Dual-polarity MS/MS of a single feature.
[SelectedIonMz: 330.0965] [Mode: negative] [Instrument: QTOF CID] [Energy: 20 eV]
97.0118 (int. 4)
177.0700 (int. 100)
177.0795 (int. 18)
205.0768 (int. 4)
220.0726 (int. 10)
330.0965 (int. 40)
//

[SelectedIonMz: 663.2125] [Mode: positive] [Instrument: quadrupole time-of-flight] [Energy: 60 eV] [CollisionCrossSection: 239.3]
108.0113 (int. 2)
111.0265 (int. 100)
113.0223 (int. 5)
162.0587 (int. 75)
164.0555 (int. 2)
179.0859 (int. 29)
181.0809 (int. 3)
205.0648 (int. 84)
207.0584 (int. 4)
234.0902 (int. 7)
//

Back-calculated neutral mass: 331.1038 from 330.0965 as [M-H]-; 331.1026 from 663.2125 as [2M+H]+.
1. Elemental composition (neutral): C13H21N3O3S2
2. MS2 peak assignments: from the [2M+H]+ precursor, 234.0902 C8H16N3O3S+; 207.0584 C10H11N2OS+; 162.0587 C6H12NO2S+; 111.0265 C6H7S+
3. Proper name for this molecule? 1-(1-methanesulfonylpiperidin-3-yl)-3-[(3-methylthiophen-2-yl)methyl]urea
4. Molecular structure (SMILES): Cc1ccsc1CNC(=O)NC1CCCN(S(C)(=O)=O)C1
